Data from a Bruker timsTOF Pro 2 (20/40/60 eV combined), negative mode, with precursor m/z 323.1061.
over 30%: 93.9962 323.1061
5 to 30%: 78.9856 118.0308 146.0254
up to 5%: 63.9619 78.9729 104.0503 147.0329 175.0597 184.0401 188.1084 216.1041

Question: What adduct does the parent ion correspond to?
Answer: [M-H]-
Question: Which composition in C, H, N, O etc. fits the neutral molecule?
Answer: C15H20N2O4S
Question: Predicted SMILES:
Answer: C#CCN(C(=O)c1ccc(CNS(C)(=O)=O)o1)C1CCCC1
